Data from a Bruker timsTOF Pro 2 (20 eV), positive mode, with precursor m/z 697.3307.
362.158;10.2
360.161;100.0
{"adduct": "[2M+Na]+", "neutral_mass": "337.1712", "formula": "C18H27NO3S", "rdbe": "6"}
